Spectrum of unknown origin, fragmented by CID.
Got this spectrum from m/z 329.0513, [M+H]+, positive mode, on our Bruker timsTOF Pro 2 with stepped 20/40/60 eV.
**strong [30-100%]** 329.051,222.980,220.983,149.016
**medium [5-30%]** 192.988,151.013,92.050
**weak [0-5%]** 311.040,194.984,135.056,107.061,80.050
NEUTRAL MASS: 328.0437
PRECURSOR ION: C17H14ClN2OS+
FRAGMENTS: 311.040 C17H12ClN2S+, 220.983 C11H6ClOS+, 192.988 C10H6ClS+, 135.056 C7H7N2O+, 107.061 C6H7N2+, 92.050 C6H6N+
NEUTRAL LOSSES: H2O (water) to 311.040
FORMULA: C17H13ClN2OS
RDBE: 12
GROUPS: amide; benzene ring; pyridine; thiophene; aryl chloride
SMILES: c1cc(Cl)ccc1-c1ccc(C(=O)NCc2cccnc2)s1
